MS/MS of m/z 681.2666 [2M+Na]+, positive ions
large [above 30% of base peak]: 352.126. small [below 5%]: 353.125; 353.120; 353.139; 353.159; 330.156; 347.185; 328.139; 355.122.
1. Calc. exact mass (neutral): 329.1376
2. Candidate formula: C17H19N3O4
3. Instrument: Bruker timsTOF Pro 2
4. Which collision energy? 20 eV
5. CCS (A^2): 247.1
